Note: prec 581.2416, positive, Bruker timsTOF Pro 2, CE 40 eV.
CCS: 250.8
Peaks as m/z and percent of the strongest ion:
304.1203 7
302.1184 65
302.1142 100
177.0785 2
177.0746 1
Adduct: [2M+Na]+
Formula: C15H18FNO3
Rdbe: 7
